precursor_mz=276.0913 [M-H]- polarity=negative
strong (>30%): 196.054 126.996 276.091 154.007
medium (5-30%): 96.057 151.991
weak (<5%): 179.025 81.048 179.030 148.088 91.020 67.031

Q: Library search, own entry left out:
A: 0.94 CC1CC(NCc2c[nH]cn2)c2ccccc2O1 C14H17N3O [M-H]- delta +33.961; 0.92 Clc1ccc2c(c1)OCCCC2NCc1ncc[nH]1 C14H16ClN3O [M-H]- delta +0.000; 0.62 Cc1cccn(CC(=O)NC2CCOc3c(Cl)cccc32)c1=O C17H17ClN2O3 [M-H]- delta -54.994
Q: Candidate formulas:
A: C14H16ClN3O (+1.4 ppm), C11H17ClFN3O2 (-2.7 ppm), C6H14F3N5O4 (-4.4 ppm), C15H11N5O (+8.0 ppm), C7H12F5N5O (+8.6 ppm); 26 CHNOPSFCl formulas within 10 ppm
Q: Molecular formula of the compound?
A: C14H16ClN3O
Q: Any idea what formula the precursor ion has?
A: C14H15ClN3O-
Q: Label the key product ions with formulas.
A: 196.054 C10H11ClNO-; 154.007 C7H5ClNO-; 151.991 C7H3ClNO-; 126.996 C6H4ClO-; 96.057 C4H6N3-
Q: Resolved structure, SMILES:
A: Clc1cccc2c1OCCCC2NCc1ncc[nH]1
Q: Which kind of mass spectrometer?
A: Bruker timsTOF Pro 2
Q: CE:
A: 20/40/60 eV combined
Q: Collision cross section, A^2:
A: 164.0
